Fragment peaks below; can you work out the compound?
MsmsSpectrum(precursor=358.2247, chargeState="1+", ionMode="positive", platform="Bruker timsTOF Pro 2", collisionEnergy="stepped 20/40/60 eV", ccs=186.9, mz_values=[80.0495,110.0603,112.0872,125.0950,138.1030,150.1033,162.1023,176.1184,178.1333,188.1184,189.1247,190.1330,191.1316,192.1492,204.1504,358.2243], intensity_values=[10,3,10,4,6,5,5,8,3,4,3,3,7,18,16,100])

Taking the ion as [M+H]+, the neutral mass is 358.2247 - 1.0073 = 357.2174 Da.
Q: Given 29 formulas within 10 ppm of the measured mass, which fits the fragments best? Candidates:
C16H28FN5O3 -0.5 ppm, 96%
C17H32N3O3P -2.0 ppm, 96%
C19H27N5O2 +2.7 ppm, 100%
C14H28ClN9 +5.0 ppm, 96%
The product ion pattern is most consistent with C19H27N5O2 (mass error +2.7 ppm, RDBE 9).
Explained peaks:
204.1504 C12H18N3+, loss of C7H10N2O2
192.1492 C11H18N3+, loss of C8H10N2O2
176.1184 C10H14N3+, loss of C9H14N2O2
150.1033 C8H12N3+, loss of C11H16N2O2
138.1030 C7H12N3+, loss of C12H16N2O2
112.0872 C5H10N3+, loss of C14H18N2O2
80.0495 C5H6N+, loss of C14H22N4O2
Fragments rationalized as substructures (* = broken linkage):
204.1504 *CC(c1nc(C(C)C)n[nH]1)C(C*)C1CC1
176.1184 *C(c1nc(C(C)C)n[nH]1)C(*)C1CC1
138.1030 *CC(*)c1nc(C(C)C)n[nH]1
112.0872 *c1nc(C(C)C)n[nH]1
Spectrum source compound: C1(C2CC2)CN(C(=O)C2(C#N)CCOCC2)CC1c1nc(C(C)C)n[nH]1, C19H27N5O2.
